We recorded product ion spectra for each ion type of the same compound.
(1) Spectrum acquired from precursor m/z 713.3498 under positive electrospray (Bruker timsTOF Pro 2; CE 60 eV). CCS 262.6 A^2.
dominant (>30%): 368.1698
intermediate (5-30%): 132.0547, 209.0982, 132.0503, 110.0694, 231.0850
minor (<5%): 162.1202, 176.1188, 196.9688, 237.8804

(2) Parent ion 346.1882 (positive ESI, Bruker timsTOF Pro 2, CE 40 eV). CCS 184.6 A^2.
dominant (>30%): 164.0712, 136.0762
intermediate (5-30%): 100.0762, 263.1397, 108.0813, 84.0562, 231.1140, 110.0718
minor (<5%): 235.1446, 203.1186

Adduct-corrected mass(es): 345.1803 from 713.3498 as [2M+Na]+, 345.1809 from 346.1882 as [M+H]+.
1. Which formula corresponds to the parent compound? C17H23N5O3
2. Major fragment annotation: from the [M+H]+ precursor, 263.1397 C14H19N2O3+, 164.0712 C9H10NO2+, 136.0762 C8H10NO+, 108.0813 C7H10N+, 100.0762 C5H10NO+
3. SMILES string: C1(OC)CC(c2nncn2C)N(C(=O)c2noc3c2CCCCC3)C1
